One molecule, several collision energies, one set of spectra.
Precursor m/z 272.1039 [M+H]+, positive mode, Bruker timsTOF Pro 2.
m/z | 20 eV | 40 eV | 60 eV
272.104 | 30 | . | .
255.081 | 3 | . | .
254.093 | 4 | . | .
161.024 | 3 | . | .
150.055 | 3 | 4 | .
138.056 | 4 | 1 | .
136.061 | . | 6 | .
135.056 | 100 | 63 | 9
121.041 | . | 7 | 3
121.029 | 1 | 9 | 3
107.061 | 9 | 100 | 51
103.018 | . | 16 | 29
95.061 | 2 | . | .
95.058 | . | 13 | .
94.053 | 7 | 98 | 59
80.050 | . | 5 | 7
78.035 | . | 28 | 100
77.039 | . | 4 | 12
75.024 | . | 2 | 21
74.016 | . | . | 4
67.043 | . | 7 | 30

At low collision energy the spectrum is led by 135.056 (C7H7N2O+); at high energy, 78.035 (C5H4N+) takes over.
Main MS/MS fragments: 135.056 C7H7N2O+, 107.061 C6H7N2+, 103.018 C7H3O+, 94.053 C5H6N2+, 78.035 C5H4N+, 77.039 C6H5+, 75.024 C6H3+
Formula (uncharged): C14H13N3O3
Suggested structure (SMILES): c1(OCC(=O)Nc2ccccn2)ccc(C(N)=O)cc1
